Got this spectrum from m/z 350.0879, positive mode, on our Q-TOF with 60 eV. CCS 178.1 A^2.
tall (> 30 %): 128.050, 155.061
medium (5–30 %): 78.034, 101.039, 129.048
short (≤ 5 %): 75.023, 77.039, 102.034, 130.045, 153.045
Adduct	[M+H]+
Neutral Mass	349.0797
Diagnostic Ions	77.039 = phenyl
Formula	C18H12FN5S
Groups	nitrile, thioether, benzene ring, pyridine, aryl fluoride
Smiles	N#Cc1c(CSc2nnc(-c3ccccc3F)[nH]2)cn2ccccc12
